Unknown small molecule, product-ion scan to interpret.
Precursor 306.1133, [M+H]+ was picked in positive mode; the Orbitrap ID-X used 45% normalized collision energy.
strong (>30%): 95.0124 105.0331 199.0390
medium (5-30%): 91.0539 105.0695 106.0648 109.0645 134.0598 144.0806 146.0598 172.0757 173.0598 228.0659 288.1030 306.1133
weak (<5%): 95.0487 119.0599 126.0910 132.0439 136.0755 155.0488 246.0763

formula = C19H15NO3
smiles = o1c(C(=O)Nc2cccc(C)c2)ccc1C(=O)c1ccccc1
